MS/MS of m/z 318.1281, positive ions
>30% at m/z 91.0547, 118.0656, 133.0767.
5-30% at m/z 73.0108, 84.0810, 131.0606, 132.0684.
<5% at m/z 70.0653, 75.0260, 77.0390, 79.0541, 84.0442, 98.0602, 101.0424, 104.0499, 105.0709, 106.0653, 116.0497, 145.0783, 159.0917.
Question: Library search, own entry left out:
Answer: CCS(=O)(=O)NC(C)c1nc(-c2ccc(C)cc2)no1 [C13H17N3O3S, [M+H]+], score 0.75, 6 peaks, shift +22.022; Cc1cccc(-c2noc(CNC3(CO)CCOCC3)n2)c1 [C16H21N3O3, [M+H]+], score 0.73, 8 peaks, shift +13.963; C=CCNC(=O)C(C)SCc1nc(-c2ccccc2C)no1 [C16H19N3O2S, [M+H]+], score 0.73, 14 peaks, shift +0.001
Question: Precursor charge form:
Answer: [M+H]+
Question: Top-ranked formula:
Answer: C16H19N3O2S
Question: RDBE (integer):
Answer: 9
Question: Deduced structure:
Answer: C=CCNC(=O)C(C)SCc1nc(-c2ccc(C)cc2)no1
Question: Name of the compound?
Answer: 2-({[3-(4-methylphenyl)-1,2,4-oxadiazol-5-yl]methyl}sulfanyl)-N-(prop-2-en-1-yl)propanamide
Question: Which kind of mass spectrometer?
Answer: Bruker timsTOF Pro 2
Question: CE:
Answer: 60 eV
Question: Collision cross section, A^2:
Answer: 175.3
